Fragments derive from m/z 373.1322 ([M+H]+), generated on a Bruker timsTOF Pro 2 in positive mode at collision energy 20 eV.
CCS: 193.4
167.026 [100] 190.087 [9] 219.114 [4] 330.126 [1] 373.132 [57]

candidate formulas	C20H21ClN2O3 (+2.3 ppm), C11H25N4O6PS (+4.5 ppm), C18H25FO3S2 (+5.4 ppm); 113 CHNOPSFCl formulas within 10 ppm
formula	C20H21ClN2O3
groups	amide; benzene ring; pyridine; aryl chloride
smiles	C1CCCCc2[nH]c(=O)c(C(=O)NCc3cc(Cl)cc4c3OCC4)cc21
